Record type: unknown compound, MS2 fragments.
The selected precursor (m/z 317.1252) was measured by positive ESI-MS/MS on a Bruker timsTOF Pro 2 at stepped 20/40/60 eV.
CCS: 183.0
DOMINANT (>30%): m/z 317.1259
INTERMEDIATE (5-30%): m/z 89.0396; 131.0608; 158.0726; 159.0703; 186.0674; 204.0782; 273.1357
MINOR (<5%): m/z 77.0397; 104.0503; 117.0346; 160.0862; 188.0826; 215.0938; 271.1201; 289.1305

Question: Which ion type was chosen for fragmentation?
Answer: [M+H]+
Question: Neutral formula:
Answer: C15H16N4O4
Question: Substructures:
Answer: carboxylic acid, amide, benzene ring, morpholine
Question: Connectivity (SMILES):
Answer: Cc1cc(-n2cncn2)ccc1C(=O)N1CCOCC1C(=O)O
Question: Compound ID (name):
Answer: 4-[2-methyl-4-(1H-1,2,4-triazol-1-yl)benzoyl]morpholine-3-carboxylic acid
